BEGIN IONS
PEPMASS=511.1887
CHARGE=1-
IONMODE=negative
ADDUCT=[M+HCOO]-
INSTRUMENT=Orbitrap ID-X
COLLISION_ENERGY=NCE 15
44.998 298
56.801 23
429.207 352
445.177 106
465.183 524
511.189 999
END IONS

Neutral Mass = 466.1922
Fragments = 465.183 C25H31ClFO5-; 429.207 C25H30FO5-; 44.998 CHO2-
Formula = C25H32ClFO5
Smiles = CCC(=O)OC1(C(=O)CCl)C(C)CC2C3CCC4=CC(=O)C=CC4(C)C3(F)C(O)CC21C
Name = Clobetasol propionate
